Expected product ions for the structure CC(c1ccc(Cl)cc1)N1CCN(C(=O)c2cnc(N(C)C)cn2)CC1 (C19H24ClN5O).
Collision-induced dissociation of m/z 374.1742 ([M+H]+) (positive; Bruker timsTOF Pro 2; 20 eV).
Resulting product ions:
s, above 30% of base peak: 150.0669 [C7H8N3O+]; 236.1513 [C11H18N5O+]
m, 5-30%: 139.0317 [C8H8Cl+]; 374.1747 [C19H25ClN5O+]
CCS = 197.1
